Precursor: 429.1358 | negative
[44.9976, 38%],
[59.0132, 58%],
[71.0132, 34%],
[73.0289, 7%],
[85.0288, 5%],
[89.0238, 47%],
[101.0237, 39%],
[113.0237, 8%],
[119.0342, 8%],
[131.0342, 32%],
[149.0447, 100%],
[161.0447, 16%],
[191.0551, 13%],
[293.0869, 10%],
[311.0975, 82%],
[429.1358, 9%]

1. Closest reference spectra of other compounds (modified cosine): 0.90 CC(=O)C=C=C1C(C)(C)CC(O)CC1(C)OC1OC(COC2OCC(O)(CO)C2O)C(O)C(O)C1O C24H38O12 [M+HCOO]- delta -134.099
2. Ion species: [M+HCOO]-
3. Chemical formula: C13H24N2O11
4. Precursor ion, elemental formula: C14H25N2O13-
5. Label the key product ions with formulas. 311.0975 C11H19O10-; 149.0447 C5H9O5-; 131.0342 C5H7O4-; 101.0237 C4H5O3-; 89.0238 C3H5O3-; 71.0132 C3H3O2-; 59.0132 C2H3O2-; 44.9976 CHO2-
6. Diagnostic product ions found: 113.0237 = hexuronic-acid or hexose ring fragment; 59.0132 = acetate or sugar cross-ring ion
7. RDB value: 3
8. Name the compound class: Organooxygen compounds
9. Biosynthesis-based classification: Alkaloids; Pseudoalkaloids; Azo and Azoxy alkaloids
10. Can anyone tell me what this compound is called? Macrozamin
11. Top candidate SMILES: C[N+]([O-])=NCOC1OC(COC2OCC(O)C(O)C2O)C(O)C(O)C1O
12. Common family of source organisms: Zamiaceae
13. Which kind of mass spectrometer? Orbitrap ID-X
14. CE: NCE 15/20/60 merged
